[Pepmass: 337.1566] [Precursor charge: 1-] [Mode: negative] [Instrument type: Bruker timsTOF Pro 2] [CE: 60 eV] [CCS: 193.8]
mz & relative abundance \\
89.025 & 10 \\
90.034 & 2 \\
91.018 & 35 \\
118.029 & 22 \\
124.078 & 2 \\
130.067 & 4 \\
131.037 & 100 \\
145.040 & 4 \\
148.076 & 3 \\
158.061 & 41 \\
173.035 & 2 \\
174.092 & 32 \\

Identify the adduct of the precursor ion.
[M-H]-
Determine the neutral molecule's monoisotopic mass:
338.1642
Calculated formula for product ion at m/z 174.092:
C11H12NO-
Assign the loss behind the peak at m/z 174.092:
C6H10FNO3
Molecular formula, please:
C17H23FN2O4
Identify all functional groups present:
carboxylic acid, amide, benzene ring, aryl fluoride
Any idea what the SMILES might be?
CC(C)CC(=O)Nc1ccc(C(=O)NC(C(=O)O)C(C)C)cc1F
